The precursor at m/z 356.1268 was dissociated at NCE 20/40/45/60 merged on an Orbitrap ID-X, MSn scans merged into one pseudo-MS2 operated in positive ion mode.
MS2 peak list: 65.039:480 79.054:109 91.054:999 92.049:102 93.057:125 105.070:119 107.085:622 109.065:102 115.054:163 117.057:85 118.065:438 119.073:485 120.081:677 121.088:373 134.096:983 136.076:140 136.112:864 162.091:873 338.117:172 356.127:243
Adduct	[M+H]+
Precursor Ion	C18H19ClN5O+
Fragments	338.117 C18H17ClN5+, 162.091 C10H12NO+, 136.112 C9H14N+, 134.096 C9H12N+, 121.088 C8H11N+, 120.081 C8H10N+, 119.073 C8H9N+, 118.065 C8H8N+
Neutral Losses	H2O (water) to 338.117
Formula	C18H18ClN5O
Groups	amide; pyridine; pyrazole; aryl chloride
Smiles	Cc1nc(C(C)C)ccc1C(=O)Nc1ccn(-c2ncccc2Cl)n1
